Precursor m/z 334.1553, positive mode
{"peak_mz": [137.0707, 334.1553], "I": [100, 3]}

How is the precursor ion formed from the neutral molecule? [M+H]+. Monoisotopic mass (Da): 333.1477. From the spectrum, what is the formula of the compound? C20H19N3O2. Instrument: Orbitrap ID-X. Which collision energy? 15% (normalized).
